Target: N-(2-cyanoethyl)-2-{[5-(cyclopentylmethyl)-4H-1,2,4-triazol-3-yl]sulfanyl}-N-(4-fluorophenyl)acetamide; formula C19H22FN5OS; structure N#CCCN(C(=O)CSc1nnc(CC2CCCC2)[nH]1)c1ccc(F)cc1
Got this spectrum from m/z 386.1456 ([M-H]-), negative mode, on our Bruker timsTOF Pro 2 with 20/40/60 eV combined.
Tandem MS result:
STRONG (>30%): m/z 333.1182, 222.0709 [C10H12N3OS-]
MEDIUM (5-30%): m/z 182.0757 [C8H12N3S-], 259.1362, 194.0775, 181.0679, 196.0934
WEAK (<5%): m/z 150.1024 [C8H12N3-]
Collision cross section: 199.5
